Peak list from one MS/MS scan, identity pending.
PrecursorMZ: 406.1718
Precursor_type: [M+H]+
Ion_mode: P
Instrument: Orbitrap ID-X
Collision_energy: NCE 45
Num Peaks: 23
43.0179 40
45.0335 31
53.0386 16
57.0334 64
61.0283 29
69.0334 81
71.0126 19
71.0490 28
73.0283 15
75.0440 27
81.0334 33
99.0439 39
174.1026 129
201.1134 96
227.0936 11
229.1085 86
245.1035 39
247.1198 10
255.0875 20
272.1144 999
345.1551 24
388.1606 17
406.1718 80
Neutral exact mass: 405.1648. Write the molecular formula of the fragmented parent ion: C18H24N5O6+. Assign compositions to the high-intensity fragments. 272.1144 C13H14N5O2+, 229.1085 C12H13N4O+, 69.0334 C4H5O+, 57.0334 C3H5O+, 43.0179 C2H3O+. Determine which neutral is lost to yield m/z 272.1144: C5H10O4. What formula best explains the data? C18H23N5O6. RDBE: 10. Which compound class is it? Organoheterocyclic compounds / Pteridines and derivatives. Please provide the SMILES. OC(CO)C(O)C(O)Cn1c2nc(=O)[nH]c(=O)c-2nc2cc(C)c(N(C)C)cc21. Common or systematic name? Roseoflavin.
